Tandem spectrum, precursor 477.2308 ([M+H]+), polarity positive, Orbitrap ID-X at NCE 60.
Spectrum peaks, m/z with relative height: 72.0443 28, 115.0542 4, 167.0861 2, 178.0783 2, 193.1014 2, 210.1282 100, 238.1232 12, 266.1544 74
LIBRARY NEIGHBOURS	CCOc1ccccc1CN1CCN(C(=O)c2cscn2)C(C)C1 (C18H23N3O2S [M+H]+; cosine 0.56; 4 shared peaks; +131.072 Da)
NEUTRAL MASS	476.2231
CANDIDATE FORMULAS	C17H38FN4O6PS (+0.3 ppm), C29H33ClN2O2 (+1.0 ppm), C17H30F2N10O2S (-1.4 ppm), C19H39ClF2N4OS2 (+2.8 ppm), C24H33FN4O3S (-4.7 ppm); 108 CHNOPSFCl formulas within 5 ppm
FORMULA	C29H33ClN2O2
FRAGMENTS	266.1544 C18H20NO+, 238.1232 C16H16NO+, 210.1282 C15H16N+, 115.0542 C9H7+, 72.0443 C3H6NO+
SMILES	CN(C)C(=O)C(CCN1CCC(O)(c2ccc(Cl)cc2)CC1)(c1ccccc1)c1ccccc1
NAME	loperamide
